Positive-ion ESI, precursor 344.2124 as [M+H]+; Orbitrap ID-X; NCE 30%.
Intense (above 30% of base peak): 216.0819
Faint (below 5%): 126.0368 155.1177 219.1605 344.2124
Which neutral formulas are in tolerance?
C23H25N3 (+0.8 ppm), C20H26FN3O (-2.5 ppm), C12H28ClF2N7 (-3.4 ppm), C13H31FN3O4P (+4.4 ppm); 12 CHNOPSFCl formulas within 5 ppm
Give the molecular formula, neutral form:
C20H26FN3O
Structure, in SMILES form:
c1c(-c2ccc(F)cc2)cn(CC)c1C(=O)N1CCN(CCC)CC1
Name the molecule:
1-[1-ETHYL-4-(4-FLUOROPHENYL)-1H-PYRROLE-2-CARBONYL]-4-PROPYLPIPERAZINE
